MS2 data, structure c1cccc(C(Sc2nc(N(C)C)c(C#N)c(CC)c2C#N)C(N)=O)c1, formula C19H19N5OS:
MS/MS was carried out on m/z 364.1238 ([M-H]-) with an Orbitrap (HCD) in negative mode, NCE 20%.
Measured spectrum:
41.9981 8
149.0061 9
214.1091 16
230.0622 5
321.1164 100
364.1224 3
